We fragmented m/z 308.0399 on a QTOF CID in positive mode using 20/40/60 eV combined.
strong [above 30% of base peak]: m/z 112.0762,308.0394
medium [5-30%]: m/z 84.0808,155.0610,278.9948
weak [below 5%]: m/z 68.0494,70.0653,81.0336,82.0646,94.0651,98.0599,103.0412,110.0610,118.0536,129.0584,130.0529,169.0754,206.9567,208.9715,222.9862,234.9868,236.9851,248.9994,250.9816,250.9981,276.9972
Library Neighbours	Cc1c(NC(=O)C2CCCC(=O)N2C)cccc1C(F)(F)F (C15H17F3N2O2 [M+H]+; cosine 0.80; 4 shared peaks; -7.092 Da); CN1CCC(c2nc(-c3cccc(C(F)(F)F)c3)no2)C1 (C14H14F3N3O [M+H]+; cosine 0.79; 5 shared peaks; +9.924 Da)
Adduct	[M+H]+
Formula	C13H14BrN3O
Smiles	c1c(Br)ccc(NC2CCC(=O)N(C)C2)c1C#N
